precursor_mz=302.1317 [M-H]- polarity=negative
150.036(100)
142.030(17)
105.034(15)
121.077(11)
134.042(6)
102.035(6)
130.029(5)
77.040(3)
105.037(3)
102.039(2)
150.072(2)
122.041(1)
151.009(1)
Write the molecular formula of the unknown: C16H18FN3O2
Annotated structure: Cn1nc(C2CC2)cc1C(=O)NCc1ccc(CO)c(F)c1
Which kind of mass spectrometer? Bruker timsTOF Pro 2
Energy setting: 40 eV
CCS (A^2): 181.0
